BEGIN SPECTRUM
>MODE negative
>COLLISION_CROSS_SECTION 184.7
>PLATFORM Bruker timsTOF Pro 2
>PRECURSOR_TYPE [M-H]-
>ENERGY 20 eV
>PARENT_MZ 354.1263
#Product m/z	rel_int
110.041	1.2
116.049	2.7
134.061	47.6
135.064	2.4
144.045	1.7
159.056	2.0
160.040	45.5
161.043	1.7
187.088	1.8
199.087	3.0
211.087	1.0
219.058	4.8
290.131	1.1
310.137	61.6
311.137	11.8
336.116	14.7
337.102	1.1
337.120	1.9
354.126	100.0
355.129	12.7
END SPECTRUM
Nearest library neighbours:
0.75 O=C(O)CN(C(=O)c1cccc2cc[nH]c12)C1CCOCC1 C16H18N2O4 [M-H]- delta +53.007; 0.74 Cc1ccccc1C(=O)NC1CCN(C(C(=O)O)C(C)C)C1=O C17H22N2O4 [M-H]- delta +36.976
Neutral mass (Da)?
355.1332
Candidate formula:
C19H18FN3O3
DBE:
12
Top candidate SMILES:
NC(=O)c1ccccc1CC(=O)NC1CCN(c2ccccc2F)C1=O
Any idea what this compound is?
2-({[1-(2-fluorophenyl)-2-oxopyrrolidin-3-yl]carbamoyl}methyl)benzamide
